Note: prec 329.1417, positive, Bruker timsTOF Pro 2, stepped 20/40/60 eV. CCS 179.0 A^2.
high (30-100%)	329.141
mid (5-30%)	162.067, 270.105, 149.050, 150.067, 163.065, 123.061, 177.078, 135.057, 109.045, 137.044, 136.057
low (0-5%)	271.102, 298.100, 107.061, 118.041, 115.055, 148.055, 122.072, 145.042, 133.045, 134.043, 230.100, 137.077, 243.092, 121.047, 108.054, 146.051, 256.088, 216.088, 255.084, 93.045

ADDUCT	[M+H]+
FORMULA	C17H17FN4O2
GROUPS	benzene ring, morpholine, pyrimidine, aryl fluoride
SMILES	Cc1cc(C2CN(c3ncnc4onc(C)c34)CCO2)ccc1F
